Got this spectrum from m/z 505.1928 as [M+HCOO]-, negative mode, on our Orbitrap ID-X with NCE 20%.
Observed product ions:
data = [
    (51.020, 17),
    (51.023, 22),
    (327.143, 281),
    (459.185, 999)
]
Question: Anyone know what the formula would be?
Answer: C21H32O11
Question: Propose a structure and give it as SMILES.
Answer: OC1C(OCC2OC(OC(C)CCc3ccc(O)cc3)C(O)C(O)C2O)OC(CO)C1O
Question: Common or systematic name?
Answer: 6''-Arabinosylrhododendrin
